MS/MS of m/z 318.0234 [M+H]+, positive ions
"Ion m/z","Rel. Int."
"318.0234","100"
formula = C14H12BrN3O
instrument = Orbitrap ID-X
collision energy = NCE 20%
